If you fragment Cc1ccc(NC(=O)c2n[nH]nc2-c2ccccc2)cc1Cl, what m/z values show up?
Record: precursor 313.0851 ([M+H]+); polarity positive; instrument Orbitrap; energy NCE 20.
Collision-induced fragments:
104.0493 4 C7H6N+
116.0493 6 C8H6N+
172.0505 50 C9H6N3O+
182.0367 7
190.0611 28
233.0837 4
240.0574 4
249.1024 9
250.1103 9
268.0527 17
285.0793 100
313.0854 13 C16H14ClN4O+
